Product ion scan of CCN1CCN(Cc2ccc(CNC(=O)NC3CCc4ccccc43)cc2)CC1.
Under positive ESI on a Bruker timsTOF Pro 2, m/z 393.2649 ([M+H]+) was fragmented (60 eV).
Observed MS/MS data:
mz <- c(117.0703, 91.0545, 146.0605, 115.0546, 120.0812, 93.0703, 119.0494)
intensity <- c(100, 20, 20, 18, 16, 14, 6)
